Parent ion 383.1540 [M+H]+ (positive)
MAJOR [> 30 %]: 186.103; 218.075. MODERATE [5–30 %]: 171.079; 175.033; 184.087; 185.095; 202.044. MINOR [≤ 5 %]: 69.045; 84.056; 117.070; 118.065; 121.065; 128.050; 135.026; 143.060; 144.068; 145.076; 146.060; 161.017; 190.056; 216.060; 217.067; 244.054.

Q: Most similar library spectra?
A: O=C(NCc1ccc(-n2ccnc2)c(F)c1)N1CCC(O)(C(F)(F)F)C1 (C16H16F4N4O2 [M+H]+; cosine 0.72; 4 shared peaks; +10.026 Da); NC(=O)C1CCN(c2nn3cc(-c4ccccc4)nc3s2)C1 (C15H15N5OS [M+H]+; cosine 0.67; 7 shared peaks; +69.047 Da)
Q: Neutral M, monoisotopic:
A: 382.1463
Q: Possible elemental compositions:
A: C21H28Cl2O2 (+0.2 ppm), C18H16F2N8 (+0.3 ppm), C20H22N4O2S (+1.0 ppm), C13H26ClF3N2O5 (-4.0 ppm); 56 CHNOPSFCl formulas within 5 ppm
Q: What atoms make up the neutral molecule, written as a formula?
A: C20H22N4O2S
Q: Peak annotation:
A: 218.075 C11H12N3S+, 202.044 C10H8N3S+, 186.103 C11H12N3+, 184.087 C11H10N3+
Q: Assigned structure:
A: CCc1ccccc1-n1c(COc2ccccc2C)nnc1SCC(N)=O
Q: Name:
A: A2ti-1
Q: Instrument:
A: Orbitrap ID-X
Q: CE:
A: NCE 60%
